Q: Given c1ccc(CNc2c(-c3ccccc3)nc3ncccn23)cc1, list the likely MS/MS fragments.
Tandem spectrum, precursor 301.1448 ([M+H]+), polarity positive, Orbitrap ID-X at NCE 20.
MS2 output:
s (>30%) at m/z 184.0870	301.1448 [C19H17N4+].
m (5-30%) at m/z 210.0902 [C12H10N4+].
w (<5%) at m/z 274.1343.
